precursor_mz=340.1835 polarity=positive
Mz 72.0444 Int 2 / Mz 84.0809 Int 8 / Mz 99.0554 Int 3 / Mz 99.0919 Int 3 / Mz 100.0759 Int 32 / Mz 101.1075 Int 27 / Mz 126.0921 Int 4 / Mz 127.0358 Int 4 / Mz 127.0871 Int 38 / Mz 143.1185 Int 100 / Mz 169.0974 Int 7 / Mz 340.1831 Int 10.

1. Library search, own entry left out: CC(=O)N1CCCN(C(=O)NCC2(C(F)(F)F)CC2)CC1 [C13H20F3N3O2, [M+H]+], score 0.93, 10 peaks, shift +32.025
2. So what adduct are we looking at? [M+H]+
3. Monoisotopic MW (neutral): 339.1758
4. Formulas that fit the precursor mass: C17H23F2N3O2 (+1.2 ppm), C13H30N3O3PS (+4.9 ppm), C15H31ClNO3P (+9.5 ppm), C12H21F4N7 (-9.5 ppm); 32 CHNOPSFCl formulas within 10 ppm
5. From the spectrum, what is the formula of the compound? C17H23F2N3O2
6. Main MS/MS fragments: 143.1185 C7H15N2O+, 127.0871 C6H11N2O+, 101.1075 C5H13N2+, 100.0759 C5H10NO+, 84.0809 C5H10N+
7. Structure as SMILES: O=C(C)N1CCCN(C(=O)NCC(C)c2ccc(F)c(F)c2)CC1
8. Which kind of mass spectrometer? Bruker timsTOF Pro 2
9. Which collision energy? 20/40/60 eV combined
10. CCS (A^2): 170.7
